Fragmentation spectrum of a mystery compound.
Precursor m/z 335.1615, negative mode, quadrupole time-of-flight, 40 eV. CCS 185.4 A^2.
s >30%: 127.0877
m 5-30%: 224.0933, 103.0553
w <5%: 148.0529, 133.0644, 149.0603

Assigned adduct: [M-H]-. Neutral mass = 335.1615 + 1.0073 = 336.1688 Da.
Only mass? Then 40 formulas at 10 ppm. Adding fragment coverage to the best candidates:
C17H24N2O5 +0.8 ppm, 100%
C18H20N6O -3.2 ppm, 100%
C11H25N6O4P +3.8 ppm, 100%
C16H25N4O2P -8.1 ppm, 100%
C17H25ClN4O -8.7 ppm, 100%
Candidates C17H24N2O5 and C18H20N6O share identical fragment coverage; final call C17H24N2O5 (+0.8 ppm, RDBE 7).
Key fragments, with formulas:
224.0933 C11H14NO4-, loss of C6H9NO
127.0877 C6H11N2O-, loss of C11H12O4
103.0553 C8H7-, loss of C9H16N2O5
Fragment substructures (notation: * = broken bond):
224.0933 *NC(CC(=O)O)c1ccc(OC)c(OC)c1
127.0877 *NC(=O)CN1CCCC1
Formula C17H24N2O5 - structure COc1ccc(C(CC(=O)O)NC(=O)CN2CCCC2)cc1OC.
